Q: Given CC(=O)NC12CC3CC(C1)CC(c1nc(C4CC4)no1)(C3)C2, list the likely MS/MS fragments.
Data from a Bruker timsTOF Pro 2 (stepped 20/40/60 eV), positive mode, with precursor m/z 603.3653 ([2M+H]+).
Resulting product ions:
strong (>30%): 302.187
medium (5-30%): 150.128 192.138 243.149
CCS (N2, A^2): 239.3
